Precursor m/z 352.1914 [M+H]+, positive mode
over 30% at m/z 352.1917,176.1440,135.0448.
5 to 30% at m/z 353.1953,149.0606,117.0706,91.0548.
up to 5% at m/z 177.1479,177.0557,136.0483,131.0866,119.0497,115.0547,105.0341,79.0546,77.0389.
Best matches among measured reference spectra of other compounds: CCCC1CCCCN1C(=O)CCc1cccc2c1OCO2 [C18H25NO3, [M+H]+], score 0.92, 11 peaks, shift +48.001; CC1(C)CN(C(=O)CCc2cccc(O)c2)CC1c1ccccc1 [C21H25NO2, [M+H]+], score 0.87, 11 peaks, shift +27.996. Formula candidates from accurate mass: C9H24F3N7O4 (-0.2 ppm), C22H25NO3 (+1.9 ppm), C12H23F2N7O3 (+3.1 ppm), C14H30ClN5OS (-5.2 ppm), C12H29N7OS2 (-9.6 ppm); 37 CHNOPSFCl formulas within 10 ppm. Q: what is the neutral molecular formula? C22H25NO3. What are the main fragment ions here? 176.1440 C12H18N+, 149.0606 C9H9O2+, 135.0448 C8H7O2+, 117.0706 C9H9+, 91.0548 C7H7+. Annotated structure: O=C(CCc1cccc2c1OCO2)N1CCCC1CCc1ccccc1. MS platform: Bruker timsTOF Pro 2. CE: stepped 20/40/60 eV. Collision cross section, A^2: 181.1.
